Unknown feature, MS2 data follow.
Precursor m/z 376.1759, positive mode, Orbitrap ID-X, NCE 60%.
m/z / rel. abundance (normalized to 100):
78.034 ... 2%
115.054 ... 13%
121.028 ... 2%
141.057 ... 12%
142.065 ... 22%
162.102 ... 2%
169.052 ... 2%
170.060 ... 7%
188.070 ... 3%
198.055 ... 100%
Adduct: [M+H]+
Formula: C21H21N5O2
Smiles: Nc1nccc(C2CCCN(C(=O)c3ccc(Oc4cccnc4)cc3)C2)n1
